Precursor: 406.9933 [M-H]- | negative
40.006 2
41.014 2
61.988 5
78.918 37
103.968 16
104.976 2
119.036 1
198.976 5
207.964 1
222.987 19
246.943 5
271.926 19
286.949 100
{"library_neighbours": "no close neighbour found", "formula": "C14H13BrN6O2S", "groups": "sulfonamide, benzene ring, pyrimidine, aryl bromide", "smiles": "CCc1cc(S(=O)(=O)Nc2ncnn2-c2ncccn2)ccc1Br", "instrument": "Orbitrap ID-X", "collision_energy": "NCE 60%"}
